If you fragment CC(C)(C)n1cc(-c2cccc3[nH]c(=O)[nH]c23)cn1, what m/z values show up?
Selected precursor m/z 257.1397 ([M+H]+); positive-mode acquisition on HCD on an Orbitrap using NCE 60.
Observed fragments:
x = [201.077,184.050,174.066,173.082,156.055,147.055,146.071,144.055,132.068,131.060,130.065,129.045,119.060,105.045,57.070]
RelativeIntensity = [29,8,29,18,23,100,35,7,13,27,6,6,9,6,37]
ion = ["C10H9N4O+","C10H6N3O+","","C9H9N4+","","","","","","","","","","C6H5N2+","C4H9+"]
